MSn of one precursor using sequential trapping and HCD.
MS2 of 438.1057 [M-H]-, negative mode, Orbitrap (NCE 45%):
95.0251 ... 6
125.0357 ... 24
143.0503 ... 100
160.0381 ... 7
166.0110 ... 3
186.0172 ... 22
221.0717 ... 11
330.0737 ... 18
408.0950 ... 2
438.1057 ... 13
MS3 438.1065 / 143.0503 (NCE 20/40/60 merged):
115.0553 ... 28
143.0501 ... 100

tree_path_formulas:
C23H15F3N3O3-, minus C13H8F3N3O2 gives C10H7O-
Q: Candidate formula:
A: C23H16F3N3O3
Q: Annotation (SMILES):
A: O=C(Nc1cccc(C(F)(F)F)c1)c1cccc2cc(Oc3cc(CO)ncn3)ccc12
